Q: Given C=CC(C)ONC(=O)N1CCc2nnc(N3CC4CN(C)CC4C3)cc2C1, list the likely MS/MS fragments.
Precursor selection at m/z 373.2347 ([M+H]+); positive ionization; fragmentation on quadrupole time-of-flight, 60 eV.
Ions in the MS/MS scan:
82.066[80] = C5H8N+,96.081[114] = C6H10N+,108.081[141] = C7H10N+,125.108[67] = C7H13N2+,133.064[70],134.072[636] = C7H8N3+,161.083[216] = C8H9N4+,175.099[111] = C9H11N4+,177.114[334] = C9H13N4+,201.114[130] = C11H13N4+,215.130[147] = C12H15N4+,258.172[999] = C14H20N5+
